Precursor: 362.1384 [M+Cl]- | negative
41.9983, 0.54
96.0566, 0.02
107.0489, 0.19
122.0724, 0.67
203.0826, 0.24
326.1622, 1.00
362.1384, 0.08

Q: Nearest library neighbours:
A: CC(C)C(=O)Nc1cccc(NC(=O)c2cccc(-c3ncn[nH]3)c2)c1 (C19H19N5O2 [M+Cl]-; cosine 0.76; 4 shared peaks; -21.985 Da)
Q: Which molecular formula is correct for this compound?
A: C17H21N5O2
Q: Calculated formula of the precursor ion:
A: C17H21ClN5O2-
Q: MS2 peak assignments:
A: 326.1622 C17H20N5O2-, 203.0826 C11H11N2O2-, 122.0724 C6H8N3-, 107.0489 C5H5N3-, 41.9983 CNO-
Q: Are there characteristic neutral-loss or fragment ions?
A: 41.9983 = cyanate
Q: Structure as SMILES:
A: CCc1nc(C(C)NC(=O)c2ccc3c(c2)CCN3C(C)=O)n[nH]1
Q: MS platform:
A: Orbitrap ID-X, MSn scans merged into one pseudo-MS2
Q: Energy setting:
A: merged NCE 15/20/40/60
